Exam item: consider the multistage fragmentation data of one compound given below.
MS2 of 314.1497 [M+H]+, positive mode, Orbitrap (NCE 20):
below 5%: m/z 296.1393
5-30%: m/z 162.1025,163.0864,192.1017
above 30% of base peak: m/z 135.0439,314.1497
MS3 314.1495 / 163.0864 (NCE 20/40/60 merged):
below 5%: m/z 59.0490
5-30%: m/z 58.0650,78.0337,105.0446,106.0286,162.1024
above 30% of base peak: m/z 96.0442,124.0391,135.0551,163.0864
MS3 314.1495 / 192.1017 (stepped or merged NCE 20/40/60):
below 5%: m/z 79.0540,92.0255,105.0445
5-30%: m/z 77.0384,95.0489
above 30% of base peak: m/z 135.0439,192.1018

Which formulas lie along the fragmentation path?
C17H20N3O3+, minus C8H9NO2 gives C9H11N2O+
C17H20N3O3+, minus C6H6N2O gives C11H14NO2+
Elemental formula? C17H19N3O3. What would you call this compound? N-[3-(o-anisoylamino)propyl]picolinamide. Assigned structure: COc1ccccc1C(=O)NCCCNC(=O)c1ccccn1.
